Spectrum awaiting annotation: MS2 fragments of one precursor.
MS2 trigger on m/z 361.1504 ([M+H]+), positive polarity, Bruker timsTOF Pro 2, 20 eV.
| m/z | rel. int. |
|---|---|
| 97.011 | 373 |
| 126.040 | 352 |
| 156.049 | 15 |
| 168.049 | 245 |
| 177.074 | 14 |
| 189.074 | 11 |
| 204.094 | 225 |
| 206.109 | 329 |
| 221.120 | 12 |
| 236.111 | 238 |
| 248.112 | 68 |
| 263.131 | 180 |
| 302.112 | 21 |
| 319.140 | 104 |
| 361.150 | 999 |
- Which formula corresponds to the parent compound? C18H21FN4OS
- Identify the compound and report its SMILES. CC(=O)N(Cc1ccsc1)C1CC12CCN(c1ncc(F)cn1)CC2
